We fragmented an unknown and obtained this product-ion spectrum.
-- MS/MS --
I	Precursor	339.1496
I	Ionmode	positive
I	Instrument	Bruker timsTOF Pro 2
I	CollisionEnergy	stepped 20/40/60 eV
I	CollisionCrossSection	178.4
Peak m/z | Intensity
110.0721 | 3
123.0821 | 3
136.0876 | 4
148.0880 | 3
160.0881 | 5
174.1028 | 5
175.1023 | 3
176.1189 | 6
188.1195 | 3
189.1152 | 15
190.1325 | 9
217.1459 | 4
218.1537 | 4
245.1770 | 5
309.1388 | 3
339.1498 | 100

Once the [M+H]+ adduct is accounted for, M = 339.1496 - 1.0073 = 338.1423 Da.
Candidate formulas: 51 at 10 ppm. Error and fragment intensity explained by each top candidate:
C13H27N2O4PS -1.7 ppm, 100%
C15H22N4O3S +3.1 ppm, 100%
C13H19FN8S -4.2 ppm, 96%
C13H24FN2O5P +4.8 ppm, 100%
Parsimony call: C15H22N4O3S (+3.1 ppm, RDBE 7) beats C13H27N2O4PS, which covers the fragments equally but needs more heteroatom kinds.
Fragments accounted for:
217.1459 C12H17N4+, loss of C3H6O3S
190.1325 C11H16N3+, loss of C4H7NO3S
188.1195 C11H14N3+, loss of C4H9NO3S
176.1189 C10H14N3+, loss of C5H9NO3S
174.1028 C10H12N3+, loss of C5H11NO3S
160.0881 C9H10N3+, loss of C6H13NO3S
148.0880 C8H10N3+, loss of C7H13NO3S
136.0876 C7H10N3+, loss of C8H13NO3S
110.0721 C5H8N3+, loss of C10H15NO3S
With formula C15H22N4O3S, the structure that explains the spectrum is O=S(=O)(C1COC1)N1CC(c2nc(C3CC3)n[nH]2)C(C2CC2)C1.
